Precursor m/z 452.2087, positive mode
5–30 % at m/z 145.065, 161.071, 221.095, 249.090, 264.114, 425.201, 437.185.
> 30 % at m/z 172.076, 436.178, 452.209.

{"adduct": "[M+H]+", "formula": "C27H25N5O2", "precursor_ion": "C27H26N5O2+", "groups": "amide, methoxy, aniline nitrogen, nitrile, benzene ring, pyrimidine", "smiles": "COc1ccc2c(Nc3cc(NC(=O)c4cccc(C(C)(C)C#N)c4)ccc3C)ncnc2c1", "instrument": "Orbitrap ID-X", "collision_energy": "stepped or merged NCE 20/60"}
